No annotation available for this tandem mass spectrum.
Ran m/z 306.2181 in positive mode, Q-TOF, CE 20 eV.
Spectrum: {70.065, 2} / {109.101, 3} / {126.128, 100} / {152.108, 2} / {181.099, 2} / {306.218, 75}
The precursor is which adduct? [M+H-H2O]+
Label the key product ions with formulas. 126.128 C8H16N+
For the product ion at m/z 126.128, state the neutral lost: C9H12N2O2
Deduce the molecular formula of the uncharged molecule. C17H29N3O3
How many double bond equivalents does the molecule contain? 5
Enter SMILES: Cc1noc(C)c1CCCNC(=O)N1CC(C)(C)OC(C)(C)C1
